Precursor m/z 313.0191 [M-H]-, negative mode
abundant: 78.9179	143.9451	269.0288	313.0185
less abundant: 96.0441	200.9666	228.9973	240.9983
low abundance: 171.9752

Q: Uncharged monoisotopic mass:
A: 314.0266
Q: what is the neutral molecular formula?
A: C12H15BrN2O3
Q: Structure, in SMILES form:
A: CCn1cc(Br)cc1C(=O)N(CC(=O)O)C1CC1
Q: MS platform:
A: Bruker timsTOF Pro 2
Q: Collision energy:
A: stepped 20/40/60 eV
Q: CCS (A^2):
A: 249.1
